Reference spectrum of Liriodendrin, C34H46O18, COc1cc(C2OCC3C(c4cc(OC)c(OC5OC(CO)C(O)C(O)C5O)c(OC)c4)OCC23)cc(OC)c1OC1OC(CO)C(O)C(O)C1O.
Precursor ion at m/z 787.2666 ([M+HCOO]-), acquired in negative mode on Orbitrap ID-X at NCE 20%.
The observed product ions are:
161.0450,27 (C6H9O5-)
417.1553,999 (C22H25O8-)
579.2082,66 (C28H35O13-)
